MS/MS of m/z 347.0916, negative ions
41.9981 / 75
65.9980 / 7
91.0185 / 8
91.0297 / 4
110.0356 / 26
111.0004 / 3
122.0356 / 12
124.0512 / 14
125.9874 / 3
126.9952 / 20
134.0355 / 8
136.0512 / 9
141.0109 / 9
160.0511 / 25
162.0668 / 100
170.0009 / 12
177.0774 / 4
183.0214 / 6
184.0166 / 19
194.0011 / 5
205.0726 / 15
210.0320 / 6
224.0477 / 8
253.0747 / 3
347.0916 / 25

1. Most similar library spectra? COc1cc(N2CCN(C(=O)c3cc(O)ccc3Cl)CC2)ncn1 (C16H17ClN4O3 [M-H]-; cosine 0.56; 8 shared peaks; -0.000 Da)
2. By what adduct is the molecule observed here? [M-H]-
3. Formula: C16H17ClN4O3
4. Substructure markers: 41.9981 = cyanate
5. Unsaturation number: 10
6. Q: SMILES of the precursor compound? C1C(NC(=O)c2ccc(Cl)c(OC)c2)CCN1c1cc(=O)[nH]cn1
7. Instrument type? Orbitrap ID-X
8. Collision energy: 45% (normalized)
